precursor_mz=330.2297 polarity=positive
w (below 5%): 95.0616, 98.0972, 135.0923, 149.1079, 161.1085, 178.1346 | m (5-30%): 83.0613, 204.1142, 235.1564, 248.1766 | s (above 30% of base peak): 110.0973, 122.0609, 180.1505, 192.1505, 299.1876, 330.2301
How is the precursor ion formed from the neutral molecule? [M+H]+. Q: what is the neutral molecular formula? C18H27N5O. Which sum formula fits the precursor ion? C18H28N5O+. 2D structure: Cc1ccc(C(=O)NCC2CCCN(C)C2c2cncn2C)n1C. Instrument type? Bruker timsTOF Pro 2. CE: 20 eV. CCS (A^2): 183.3.
